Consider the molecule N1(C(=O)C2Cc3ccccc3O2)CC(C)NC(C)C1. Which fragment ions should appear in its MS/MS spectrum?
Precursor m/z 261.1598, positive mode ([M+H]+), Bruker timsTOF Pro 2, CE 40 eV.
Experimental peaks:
# S (over 30%)
91.0543,119.0495
# M (5 to 30%)
115.1236
# W (up to 5%)
98.0969,103.0543,204.1031
